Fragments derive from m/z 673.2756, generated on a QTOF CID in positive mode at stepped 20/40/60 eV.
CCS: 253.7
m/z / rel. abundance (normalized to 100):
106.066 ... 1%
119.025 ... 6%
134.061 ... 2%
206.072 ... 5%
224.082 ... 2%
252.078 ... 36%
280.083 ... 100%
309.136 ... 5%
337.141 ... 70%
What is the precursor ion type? [2M+H]+. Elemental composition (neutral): C17H16N6O2. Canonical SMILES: Cc1ccc(C(=O)NC2CC2)cc1NC(=O)c1cnc2[nH]nnc2c1.
